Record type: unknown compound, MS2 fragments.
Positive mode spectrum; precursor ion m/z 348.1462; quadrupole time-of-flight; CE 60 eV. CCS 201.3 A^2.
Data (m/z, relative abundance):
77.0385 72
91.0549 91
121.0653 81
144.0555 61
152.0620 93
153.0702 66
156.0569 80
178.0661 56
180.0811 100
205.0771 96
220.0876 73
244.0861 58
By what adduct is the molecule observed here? [M+H]+. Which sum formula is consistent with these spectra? C19H17N5O2. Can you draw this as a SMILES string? COC(C(=O)Nc1ccc(-n2cc(C#N)c(N)n2)cc1)c1ccccc1. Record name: (2R)-N-[4-(3-amino-4-cyano-1H-pyrazol-1-yl)phenyl]-2-methoxy-2-phenylacetamide.
